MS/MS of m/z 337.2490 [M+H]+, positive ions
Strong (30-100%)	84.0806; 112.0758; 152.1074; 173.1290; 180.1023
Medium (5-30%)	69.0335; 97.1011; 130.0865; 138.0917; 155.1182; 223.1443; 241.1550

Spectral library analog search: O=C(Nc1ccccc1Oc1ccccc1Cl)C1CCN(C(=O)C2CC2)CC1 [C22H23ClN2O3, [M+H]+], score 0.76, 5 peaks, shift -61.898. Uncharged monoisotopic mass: 336.2413. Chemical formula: C19H32N2O3. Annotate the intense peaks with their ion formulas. 152.1074 C9H14NO+, 112.0758 C6H10NO+, 84.0806 C5H10N+. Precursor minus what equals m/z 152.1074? C10H19NO2. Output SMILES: O=C(NCCOC1CCCCCC1)C1CCCN(C(=O)C2CC2)C1. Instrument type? Bruker timsTOF Pro 2. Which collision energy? 40 eV. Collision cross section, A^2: 188.1.
